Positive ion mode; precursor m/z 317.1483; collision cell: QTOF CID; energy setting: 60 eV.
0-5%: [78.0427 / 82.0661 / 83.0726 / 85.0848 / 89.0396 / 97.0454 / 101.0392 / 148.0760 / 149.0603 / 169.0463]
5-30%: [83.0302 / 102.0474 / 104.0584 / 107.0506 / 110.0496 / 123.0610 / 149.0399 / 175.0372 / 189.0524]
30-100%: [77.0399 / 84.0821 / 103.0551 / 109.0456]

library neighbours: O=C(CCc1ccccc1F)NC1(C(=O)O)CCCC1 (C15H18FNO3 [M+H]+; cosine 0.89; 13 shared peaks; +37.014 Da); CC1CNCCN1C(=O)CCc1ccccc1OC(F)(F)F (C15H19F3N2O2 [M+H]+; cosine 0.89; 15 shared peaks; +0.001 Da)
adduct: [M+H]+
neutral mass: 316.1399
candidate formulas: C11H25ClN2O6 (+2.9 ppm), C15H19F3N2O2 (+3.7 ppm), C17H26ClFS (-5.5 ppm); 44 CHNOPSFCl formulas within 10 ppm
formula: C15H19F3N2O2
fragments: 189.0524 C9H8F3O+; 175.0372 C8H6F3O+; 84.0821 C5H10N+
smiles: NCC1CCCN1C(=O)CCc1ccccc1OC(F)(F)F
